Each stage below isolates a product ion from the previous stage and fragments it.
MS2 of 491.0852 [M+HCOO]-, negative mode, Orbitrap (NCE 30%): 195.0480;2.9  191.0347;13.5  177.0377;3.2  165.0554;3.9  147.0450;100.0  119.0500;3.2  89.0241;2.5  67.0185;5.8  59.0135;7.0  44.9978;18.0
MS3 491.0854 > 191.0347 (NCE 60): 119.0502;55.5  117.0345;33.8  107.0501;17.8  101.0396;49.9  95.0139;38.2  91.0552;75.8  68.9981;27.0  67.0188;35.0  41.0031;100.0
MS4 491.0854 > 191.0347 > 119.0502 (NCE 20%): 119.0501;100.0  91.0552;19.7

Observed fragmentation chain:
C19H23O13S- -(C9H16O9S)-> C10H7O4- -(C2O3)-> C8H7O-
formula: C18H22O11S
np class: Terpenoids; Monoterpenoids
smiles: CSC(=O)OCC1=CC2OC(=O)C3=COC(OC4OC(CO)C(O)C(O)C4O)C1C32
name: Paederoside
reported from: Paederia scandens, Paederia foetida and 2 more
